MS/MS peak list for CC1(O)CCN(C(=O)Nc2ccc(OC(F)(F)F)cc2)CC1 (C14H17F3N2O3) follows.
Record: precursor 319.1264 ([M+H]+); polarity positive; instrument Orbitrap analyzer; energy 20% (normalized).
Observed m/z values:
Ion m/z	Relative intensity [%]	assignment
82.0648	14	C5H8N+
98.0961	21	C6H12N+
124.0753	5	C7H10NO+
142.0859	3	C7H12NO2+
233.0533	5	C9H8F3N2O2+
301.1158	100	C14H16F3N2O2+
319.1263	7	C14H18F3N2O3+
